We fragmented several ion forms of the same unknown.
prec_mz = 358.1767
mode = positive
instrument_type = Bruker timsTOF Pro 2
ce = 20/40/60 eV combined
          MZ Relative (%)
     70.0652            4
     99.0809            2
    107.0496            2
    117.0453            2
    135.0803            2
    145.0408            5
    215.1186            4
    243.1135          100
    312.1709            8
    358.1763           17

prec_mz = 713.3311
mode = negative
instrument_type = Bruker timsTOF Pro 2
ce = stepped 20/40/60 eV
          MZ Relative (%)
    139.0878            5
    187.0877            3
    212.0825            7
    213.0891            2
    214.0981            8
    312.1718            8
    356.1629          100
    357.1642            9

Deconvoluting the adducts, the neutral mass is 357.1694 from 358.1767 as [M+H]+, 357.1692 from 713.3311 as [2M-H]-.
Q: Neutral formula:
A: C19H23N3O4
Q: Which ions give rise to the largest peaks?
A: from the [2M-H]- precursor, 356.1629 C19H22N3O4-, 312.1718 C18H22N3O2-, 214.0981 C12H12N3O-, 212.0825 C12H10N3O-, 139.0878 C7H11N2O-
Q: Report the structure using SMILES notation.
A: CC(C)(C)Cc1nc(-c2cccc(C(=O)N3CCCC3C(=O)O)c2)no1
